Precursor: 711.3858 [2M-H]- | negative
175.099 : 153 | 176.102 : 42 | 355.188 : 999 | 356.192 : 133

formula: C18H24N6O2
fragments: 355.188 C18H23N6O2-; 175.099 C9H11N4-
smiles: C(CC(=O)Nc1ccc2nnc(C(C)C)n2c1)Cc1nc(CCC)no1
name: N-[3-(propan-2-yl)-[1,2,4]triazolo[4,3-a]pyridin-6-yl]-4-(3-propyl-1,2,4-oxadiazol-5-yl)butanamide
instrument: Bruker timsTOF Pro 2
collision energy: 20/40/60 eV combined
ccs: 270.9
